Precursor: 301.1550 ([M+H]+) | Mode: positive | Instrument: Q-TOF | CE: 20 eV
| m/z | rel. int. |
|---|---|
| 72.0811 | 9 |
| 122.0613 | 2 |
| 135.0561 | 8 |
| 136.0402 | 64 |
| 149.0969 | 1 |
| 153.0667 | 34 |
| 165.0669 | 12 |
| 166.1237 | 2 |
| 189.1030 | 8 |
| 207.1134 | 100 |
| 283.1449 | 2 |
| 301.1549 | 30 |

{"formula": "C17H20N2O3", "groups": "amide; benzene ring; pyridine", "smiles": "CCC(CNC(=O)c1c[nH]c(C)cc1=O)Oc1ccccc1"}
